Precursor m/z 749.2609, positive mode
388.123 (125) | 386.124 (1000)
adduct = [2M+Na]+
neutral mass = 363.1350
formula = C18H22ClN3O3
instrument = Bruker timsTOF Pro 2
collision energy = 20 eV
ccs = 255.0
